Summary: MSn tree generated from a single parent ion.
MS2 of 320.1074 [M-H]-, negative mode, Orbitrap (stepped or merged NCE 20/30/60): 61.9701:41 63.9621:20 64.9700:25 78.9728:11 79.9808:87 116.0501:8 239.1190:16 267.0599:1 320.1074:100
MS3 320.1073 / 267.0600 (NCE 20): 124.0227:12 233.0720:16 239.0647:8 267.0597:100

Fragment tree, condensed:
C15H18N3O3S-, minus H7NO2 gives C15H11N2OS-
Formula	C15H19N3O3S
Smiles	NS(=O)(=O)CC1CCCN(C(=O)c2cc3ccccc3[nH]2)C1
